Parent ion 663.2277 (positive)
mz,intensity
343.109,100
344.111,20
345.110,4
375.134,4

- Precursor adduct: [2M+Na]+
- Neutral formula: C16H20N2O3S
- Fragmentation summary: 343.109 C16H20N2NaO3S+
- Instrument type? Bruker timsTOF Pro 2
- Collision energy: 20 eV
- Collision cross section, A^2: 256.4
